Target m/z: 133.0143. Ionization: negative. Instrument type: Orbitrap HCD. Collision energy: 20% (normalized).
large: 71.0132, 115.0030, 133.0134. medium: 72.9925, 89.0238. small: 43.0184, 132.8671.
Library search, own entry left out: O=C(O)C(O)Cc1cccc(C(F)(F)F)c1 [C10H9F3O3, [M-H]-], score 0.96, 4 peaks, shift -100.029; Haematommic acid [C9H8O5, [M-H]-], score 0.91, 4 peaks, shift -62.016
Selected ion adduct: [M-H]-
Give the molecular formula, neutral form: C4H6O5
What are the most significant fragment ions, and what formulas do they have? 115.0030 C4H3O4-, 89.0238 C3H5O3-, 72.9925 C2HO3-, 71.0132 C3H3O2-, 43.0184 C2H3O-
Give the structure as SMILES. O=C(O)CC(O)C(=O)O
What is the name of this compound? malic acid
Reported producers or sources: Vaccinium macrocarpon, Caenorhabditis elegans, among others
